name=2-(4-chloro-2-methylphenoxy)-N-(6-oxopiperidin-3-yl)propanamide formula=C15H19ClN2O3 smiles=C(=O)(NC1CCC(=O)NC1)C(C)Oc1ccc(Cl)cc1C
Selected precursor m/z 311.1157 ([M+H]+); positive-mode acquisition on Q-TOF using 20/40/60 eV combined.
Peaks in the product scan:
170.1057 (100)
98.0608 (53)
311.1155 (39)
169.0977 (27)
153.0787 (27)
115.0874 (21)
152.0713 (18)
97.0523 (17)
125.0156 (16)
169.0423 (16)
125.0839 (13)
96.0447 (9)
293.1044 (8)
152.0954 (8)
126.0915 (7)
110.0608 (7)
Ion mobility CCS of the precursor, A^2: 169.1
